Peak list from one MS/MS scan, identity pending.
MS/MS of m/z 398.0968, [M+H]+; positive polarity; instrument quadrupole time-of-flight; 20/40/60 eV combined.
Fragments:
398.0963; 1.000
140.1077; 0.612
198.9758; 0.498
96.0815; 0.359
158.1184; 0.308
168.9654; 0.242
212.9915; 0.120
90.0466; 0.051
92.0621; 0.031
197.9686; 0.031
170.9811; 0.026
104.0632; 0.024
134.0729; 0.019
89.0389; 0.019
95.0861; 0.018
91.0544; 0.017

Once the [M+H]+ adduct is accounted for, M = 398.0968 - 1.0073 = 397.0895 Da.
The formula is C18H24BrNO4 (+1.6 ppm, RDBE 7).
Candidate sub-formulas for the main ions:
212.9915 C9H10BrO+, loss of C9H15NO3
198.9758 C8H8BrO+, loss of C10H17NO3
197.9686 C8H7BrO+, loss of C10H18NO3
168.9654 C7H6Br+, loss of C11H19NO4
158.1184 C8H16NO2+, loss of C10H9BrO2
140.1077 C8H14NO+, loss of C10H11BrO3
96.0815 C6H10N+, loss of C12H15BrO4
92.0621 C7H8+, loss of C11H17BrNO4
90.0466 C7H6+, loss of C11H19BrNO4
Explained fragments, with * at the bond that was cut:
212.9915 *CCc1cc(Br)ccc1OC
198.9758 *Cc1cc(Br)ccc1OC
197.9686 *Cc1cc(Br)ccc1OC
168.9654 *Cc1cc(Br)ccc1*
Output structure COc1ccc(Br)cc1CCC(=O)N1CCCC(CCC(=O)O)C1, formula C18H24BrNO4.
